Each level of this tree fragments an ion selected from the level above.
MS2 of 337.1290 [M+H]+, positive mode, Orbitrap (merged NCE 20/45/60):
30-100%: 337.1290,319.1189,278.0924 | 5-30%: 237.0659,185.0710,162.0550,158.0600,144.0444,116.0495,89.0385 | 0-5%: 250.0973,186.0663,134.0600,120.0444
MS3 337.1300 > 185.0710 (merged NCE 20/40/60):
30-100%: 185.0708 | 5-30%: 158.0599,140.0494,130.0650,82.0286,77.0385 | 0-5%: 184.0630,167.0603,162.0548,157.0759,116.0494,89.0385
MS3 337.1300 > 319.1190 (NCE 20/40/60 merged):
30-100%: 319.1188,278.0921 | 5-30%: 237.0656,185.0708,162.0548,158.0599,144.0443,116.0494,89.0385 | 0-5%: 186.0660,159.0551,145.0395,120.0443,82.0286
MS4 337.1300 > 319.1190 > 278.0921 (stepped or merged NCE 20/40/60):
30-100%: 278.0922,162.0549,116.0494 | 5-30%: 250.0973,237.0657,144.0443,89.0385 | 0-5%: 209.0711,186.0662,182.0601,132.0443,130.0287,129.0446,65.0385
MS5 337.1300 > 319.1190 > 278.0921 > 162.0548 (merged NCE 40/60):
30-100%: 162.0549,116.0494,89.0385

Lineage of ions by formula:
C18H17N4O3+ -(C7H8N2O2)-> C11H9N2O+
C18H17N4O3+ -(H2O)-> C18H15N4O2+ -(C2H3N)-> C16H12N3O2+
Formula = C18H16N4O3
Smiles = Cc1cc(Nc2ccccc2C(=O)O)nc(Nc2cccc(O)c2)n1
